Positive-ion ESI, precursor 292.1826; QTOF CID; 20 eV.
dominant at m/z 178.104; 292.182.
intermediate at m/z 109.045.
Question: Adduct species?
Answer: [M+H]+
Question: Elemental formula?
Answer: C16H22FN3O
Question: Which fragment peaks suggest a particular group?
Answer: 109.045 = fluorobenzyl
Question: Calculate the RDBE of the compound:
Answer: 7
Question: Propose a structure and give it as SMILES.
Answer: NC1CCN(C(=O)C2CCCN2Cc2ccc(F)cc2)C1
